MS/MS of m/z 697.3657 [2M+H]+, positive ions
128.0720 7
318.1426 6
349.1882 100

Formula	C17H24N4O4
Groups	amide; alcohol; methoxy; pyridine; piperazine; pyrrolidine
Smiles	COc1ccnc(N2CCN(C(=O)C3CC(O)CN3C(C)=O)CC2)c1
Instrument	Bruker timsTOF Pro 2
Collision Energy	40 eV
Ccs	254.2
